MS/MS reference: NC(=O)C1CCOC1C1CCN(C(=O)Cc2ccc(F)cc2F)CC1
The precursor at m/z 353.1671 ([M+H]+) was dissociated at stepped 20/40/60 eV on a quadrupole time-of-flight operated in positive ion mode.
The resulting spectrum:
over 30%: [127.036 / 182.118 / 353.168]
5 to 30%: [199.145 / 336.143]
up to 5%: [91.055 / 93.071 / 96.081 / 107.086 / 110.097 / 119.086 / 137.097 / 152.108 / 153.092 / 164.108 / 170.119 / 181.135]
CCS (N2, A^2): 179.9
